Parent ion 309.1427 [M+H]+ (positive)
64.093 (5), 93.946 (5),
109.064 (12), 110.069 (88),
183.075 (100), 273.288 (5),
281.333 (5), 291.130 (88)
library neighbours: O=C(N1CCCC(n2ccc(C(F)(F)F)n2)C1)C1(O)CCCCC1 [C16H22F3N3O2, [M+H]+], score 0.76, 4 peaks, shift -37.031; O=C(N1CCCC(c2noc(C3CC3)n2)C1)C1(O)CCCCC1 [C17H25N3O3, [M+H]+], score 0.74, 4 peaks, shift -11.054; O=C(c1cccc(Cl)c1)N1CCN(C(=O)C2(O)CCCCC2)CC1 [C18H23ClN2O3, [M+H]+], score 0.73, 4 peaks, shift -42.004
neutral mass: 308.1348
candidate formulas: C14H23F2O3P (+0.4 ppm), C13H19F3N2O3 (+2.1 ppm), C19H20N2S (+2.3 ppm), C10H20N4O7 (+7.2 ppm); 34 CHNOPSFCl formulas within 10 ppm
formula: C13H19F3N2O3
fragments: 291.130 C13H18F3N2O2+, 183.075 C6H10F3N2O+, 109.064 C7H9O+
smiles: C1C(C(F)(F)F)C(C(N)=O)CN1C(=O)C1(O)CCCCC1
name: (3S,4S)-1-(1-hydroxycyclohexanecarbonyl)-4-(trifluoromethyl)pyrrolidine-3-carboxamide
instrument: Bruker timsTOF Pro 2
collision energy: 20 eV
ccs: 158.9
